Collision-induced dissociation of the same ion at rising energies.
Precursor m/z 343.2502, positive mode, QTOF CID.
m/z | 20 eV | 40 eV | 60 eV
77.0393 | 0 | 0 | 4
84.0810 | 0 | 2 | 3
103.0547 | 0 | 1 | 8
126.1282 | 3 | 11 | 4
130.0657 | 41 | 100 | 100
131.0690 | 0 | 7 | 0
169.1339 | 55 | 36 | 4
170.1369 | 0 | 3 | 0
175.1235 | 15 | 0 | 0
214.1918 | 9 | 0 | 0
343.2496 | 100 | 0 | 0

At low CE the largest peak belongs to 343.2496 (C20H31N4O+); by high CE, 130.0657 (C9H8N+) is largest.
1. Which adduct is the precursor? [M+H]+
2. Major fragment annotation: 175.1235 C11H15N2+, 169.1339 C9H17N2O+, 130.0657 C9H8N+, 126.1282 C8H16N+
3. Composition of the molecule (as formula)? C20H30N4O
4. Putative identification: 3-ethyl-3-[(1H-indol-5-yl)methyl]-1-(1-propylpiperidin-4-yl)urea
5. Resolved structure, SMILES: CCCN1CCC(NC(=O)N(CC)Cc2ccc3[nH]ccc3c2)CC1
